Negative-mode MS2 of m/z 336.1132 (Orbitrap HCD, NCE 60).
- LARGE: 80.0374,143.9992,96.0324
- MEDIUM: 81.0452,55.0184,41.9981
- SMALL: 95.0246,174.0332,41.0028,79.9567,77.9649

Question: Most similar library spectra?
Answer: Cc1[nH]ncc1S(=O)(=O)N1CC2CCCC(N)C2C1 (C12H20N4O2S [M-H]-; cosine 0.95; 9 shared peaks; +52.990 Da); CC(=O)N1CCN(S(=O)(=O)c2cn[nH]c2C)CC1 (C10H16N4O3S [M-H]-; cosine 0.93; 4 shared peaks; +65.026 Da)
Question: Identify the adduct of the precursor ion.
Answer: [M-H]-
Question: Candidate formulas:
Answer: C11H23ClF3N3OS (+0.7 ppm), C14H19N5O3S (-1.1 ppm), C9H22F3N5OS2 (-3.9 ppm), C14H17ClFN7 (-3.9 ppm), C14H22ClF2N3S (+4.1 ppm); 28 CHNOPSFCl formulas within 5 ppm
Question: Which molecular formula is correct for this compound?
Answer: C14H19N5O3S
Question: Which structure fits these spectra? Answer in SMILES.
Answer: COc1ccnc(N2CCN(S(=O)(=O)c3cn[nH]c3C)CC2)c1
